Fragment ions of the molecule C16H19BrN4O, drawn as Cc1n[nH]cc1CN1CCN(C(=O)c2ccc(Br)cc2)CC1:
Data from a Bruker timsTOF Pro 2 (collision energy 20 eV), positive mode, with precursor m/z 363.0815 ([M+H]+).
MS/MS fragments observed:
| Ion m/z | Abund | label |
| :-: | :-: | :-: |
| 95.0613 | 100 | C5H7N2+ |
| 182.9452 | 6 | C7H4BrO+ |
| 269.0290 | 73 | C11H14BrN2O+ |
| 363.0815 | 6 | C16H20BrN4O+ |
Collision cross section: 186.0
